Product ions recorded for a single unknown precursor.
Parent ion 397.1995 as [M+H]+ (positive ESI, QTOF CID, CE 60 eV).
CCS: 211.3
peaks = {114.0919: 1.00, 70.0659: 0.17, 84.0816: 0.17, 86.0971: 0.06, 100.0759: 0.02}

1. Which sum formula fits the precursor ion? C20H25N6O3+
2. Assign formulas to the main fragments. 114.0919 C6H12NO+, 84.0816 C5H10N+, 70.0659 C4H8N+
3. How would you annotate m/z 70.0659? C4H8N+
4. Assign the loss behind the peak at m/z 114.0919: C14H13N5O2
5. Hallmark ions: 100.0759 = methylene-morpholinium
6. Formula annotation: C20H24N6O3
7. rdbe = 12
8. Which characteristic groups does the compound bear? amide, tertiary amine, pyridine, morpholine, pyrazole
9. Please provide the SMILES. Cc1noc2nc(C3CC3)cc(C(=O)Nc3cnn(CCN4CCOCC4)c3)c12
